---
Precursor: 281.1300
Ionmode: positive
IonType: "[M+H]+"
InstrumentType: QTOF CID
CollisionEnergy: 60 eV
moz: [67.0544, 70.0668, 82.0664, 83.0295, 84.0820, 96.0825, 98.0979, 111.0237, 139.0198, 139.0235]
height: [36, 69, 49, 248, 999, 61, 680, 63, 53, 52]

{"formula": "C14H17FN2O3", "smiles": "CN(C(=O)c1c(O)cccc1F)C1CCCCNC1=O"}
